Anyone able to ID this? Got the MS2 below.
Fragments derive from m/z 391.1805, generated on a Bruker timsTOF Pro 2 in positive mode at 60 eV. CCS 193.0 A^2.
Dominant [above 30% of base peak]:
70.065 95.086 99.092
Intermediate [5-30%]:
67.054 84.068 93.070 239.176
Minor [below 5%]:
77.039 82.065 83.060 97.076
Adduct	[M+H]+
Neutral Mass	390.1726
Precursor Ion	C19H27N4O3S+
Fragments	99.092 C5H11N2+; 95.086 C7H11+; 84.068 C4H8N2+; 70.065 C4H8N+; 67.054 C5H7+
Formula	C19H26N4O3S
Rdbe	9
Groups	amide; alcohol; tertiary amine; piperazine; thiophene
Smiles	O=C(C(O)C1CCCCC1)N1CCN(Cc2nc(-c3cccs3)no2)CC1
